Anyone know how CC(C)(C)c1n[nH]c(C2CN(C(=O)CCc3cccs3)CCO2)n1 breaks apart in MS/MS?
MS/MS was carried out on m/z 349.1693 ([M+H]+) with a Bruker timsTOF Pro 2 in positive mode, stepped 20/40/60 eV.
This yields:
97.011 55 C5H5S+
140.119 18 C7H14N3+
168.114 22 C8H14N3O+
182.064 5 C9H12NOS+
211.156 53 C10H19N4O+
224.074 4 C11H14NO2S+
278.132 6
349.170 100 C17H25N4O2S+
